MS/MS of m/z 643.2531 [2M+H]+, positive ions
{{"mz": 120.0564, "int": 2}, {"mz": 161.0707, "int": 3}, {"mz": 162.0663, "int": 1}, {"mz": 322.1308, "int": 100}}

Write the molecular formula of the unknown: C17H15N5O2. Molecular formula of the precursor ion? C34H31N10O4+. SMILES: Cc1[nH]c(=O)c(C#N)c(C)c1CCc1nc(-c2ccccn2)no1. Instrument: Bruker timsTOF Pro 2. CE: 20/40/60 eV combined. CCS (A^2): 286.2.
